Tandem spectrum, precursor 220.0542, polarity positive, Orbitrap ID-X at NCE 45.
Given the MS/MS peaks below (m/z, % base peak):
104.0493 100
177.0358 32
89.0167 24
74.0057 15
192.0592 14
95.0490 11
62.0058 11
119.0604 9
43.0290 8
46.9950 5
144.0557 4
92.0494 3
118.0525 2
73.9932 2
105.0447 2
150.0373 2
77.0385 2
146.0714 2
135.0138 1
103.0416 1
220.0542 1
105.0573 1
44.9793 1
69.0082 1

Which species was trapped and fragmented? [M+H]+
Which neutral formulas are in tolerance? C10H9N3OS (+1.3 ppm), C6H12ClF2NO3 (-2.1 ppm), C9H11ClFNO2 (+3.1 ppm), C7H10FN3O2S (-3.9 ppm), C8H11FNO3P (+4.0 ppm); 6 CHNOPSFCl formulas within 5 ppm
Formula: C10H9N3OS
Annotate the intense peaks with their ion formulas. 192.0592 C9H10N3S+, 144.0557 C8H6N3+, 46.9950 CH3S+
Unsaturation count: 8
Enter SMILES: CSc1nc(=O)c(-c2ccccc2)n[nH]1
